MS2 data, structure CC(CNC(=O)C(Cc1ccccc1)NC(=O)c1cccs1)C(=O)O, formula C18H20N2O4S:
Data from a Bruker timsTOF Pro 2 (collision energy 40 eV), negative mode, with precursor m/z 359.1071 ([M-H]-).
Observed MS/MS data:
major, above 30% of base peak: 98.0125 102.0566 126.0021 146.0607 189.0666
moderate, 5-30%: 73.0289 82.9965 182.0148 256.0432 273.0697
minor, below 5%: 85.0288 161.0716
CCS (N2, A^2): 183.8
